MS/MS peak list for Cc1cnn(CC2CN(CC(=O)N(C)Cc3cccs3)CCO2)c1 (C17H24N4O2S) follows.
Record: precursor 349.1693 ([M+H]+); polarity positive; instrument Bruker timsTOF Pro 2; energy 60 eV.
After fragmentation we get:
30-100%: 97.0109 [C5H5S+]; 112.0761 [C6H10NO+]
5-30%: 139.0871 [C7H11N2O+]; 121.0765 [C7H9N2+]; 95.0606 [C5H7N2+]; 109.0762 [C6H9N2+]; 99.0066; 84.0809 [C5H10N+]; 94.0651 [C6H8N+]; 82.0653 [C5H8N+]
0-5%: 70.0653 [C4H8N+]; 151.0871 [C8H11N2O+]; 83.0606 [C4H7N2+]; 137.0709 [C7H9N2O+]; 123.0919 [C7H11N2+]; 194.1295 [C10H16N3O+]
Collision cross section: 181.6
